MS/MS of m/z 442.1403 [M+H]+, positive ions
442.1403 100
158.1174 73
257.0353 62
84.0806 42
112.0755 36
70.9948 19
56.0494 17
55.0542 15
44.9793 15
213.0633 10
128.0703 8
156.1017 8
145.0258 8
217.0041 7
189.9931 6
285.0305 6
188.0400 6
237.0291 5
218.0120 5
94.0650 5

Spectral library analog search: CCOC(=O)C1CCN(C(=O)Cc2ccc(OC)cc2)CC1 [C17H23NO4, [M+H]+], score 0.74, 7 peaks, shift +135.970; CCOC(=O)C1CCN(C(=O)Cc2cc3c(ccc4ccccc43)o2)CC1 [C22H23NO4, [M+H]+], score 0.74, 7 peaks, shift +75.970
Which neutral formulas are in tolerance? C10H20F5N9O3S (+0.1 ppm), C20H22F3N3O3S (-0.8 ppm), C13H25ClF4N5O3P (+2.4 ppm), C16H24N7O4PS (-4.0 ppm), C26H20FN3OS (+4.3 ppm); 124 CHNOPSFCl formulas within 5 ppm
MolecularFormula: C20H22F3N3O3S
Which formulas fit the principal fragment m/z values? 257.0353 C11H8F3N2S+; 158.1174 C8H16NO2+; 156.1017 C8H14NO2+; 128.0703 C6H10NO2+; 112.0755 C6H10NO+; 84.0806 C5H10N+; 56.0494 C3H6N+; 55.0542 C4H7+
Which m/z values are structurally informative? 84.0806 = tetrahydropyridinium (piperidine type)
Structure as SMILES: FC(F)(F)c1cccc(Nc2nc(CC(=O)N3CCC(C(=O)OCC)CC3)cs2)c1
Which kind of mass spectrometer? Orbitrap ID-X, MSn scans merged into one pseudo-MS2
Energy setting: merged NCE 20/40/45/60
